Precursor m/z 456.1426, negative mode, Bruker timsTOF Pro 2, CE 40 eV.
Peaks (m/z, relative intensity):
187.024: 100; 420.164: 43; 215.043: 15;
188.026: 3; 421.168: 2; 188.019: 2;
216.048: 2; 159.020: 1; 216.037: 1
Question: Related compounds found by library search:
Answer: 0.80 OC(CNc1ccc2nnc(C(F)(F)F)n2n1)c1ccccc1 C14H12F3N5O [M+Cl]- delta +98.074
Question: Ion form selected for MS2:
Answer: [M+Cl]-
Question: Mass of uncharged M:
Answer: 421.1726
Question: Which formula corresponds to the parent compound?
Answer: C20H22F3N5O2
Question: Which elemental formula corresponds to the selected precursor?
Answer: C20H22ClF3N5O2-
Question: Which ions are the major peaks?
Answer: 420.164 C20H21F3N5O2-; 187.024 C6H2F3N4-
Question: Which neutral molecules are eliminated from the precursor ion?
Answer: ClH (hydrogen chloride) to 420.164
Question: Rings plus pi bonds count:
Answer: 11
Question: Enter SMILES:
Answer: CCOc1ccc(C2(CNc3ccc4nnc(C(F)(F)F)n4n3)CCOCC2)cc1
